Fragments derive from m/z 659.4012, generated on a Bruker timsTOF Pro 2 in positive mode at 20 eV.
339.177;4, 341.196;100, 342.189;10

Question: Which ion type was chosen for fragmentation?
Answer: [2M+Na]+
Question: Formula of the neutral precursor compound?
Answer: C17H26N4O2
